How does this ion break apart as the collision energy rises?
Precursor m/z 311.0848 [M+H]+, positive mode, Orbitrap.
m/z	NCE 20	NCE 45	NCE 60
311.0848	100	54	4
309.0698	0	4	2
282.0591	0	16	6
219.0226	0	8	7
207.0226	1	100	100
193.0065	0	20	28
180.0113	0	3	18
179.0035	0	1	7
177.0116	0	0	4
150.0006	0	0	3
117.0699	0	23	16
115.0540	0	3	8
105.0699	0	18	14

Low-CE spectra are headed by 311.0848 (C17H15N2O2S+); high-CE spectra are headed by 207.0226 (C9H7N2O2S+).
formula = C17H14N2O2S
smiles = c1ccc2c(c1)CCN(c1nc3cc4c(cc3s1)OCO4)C2
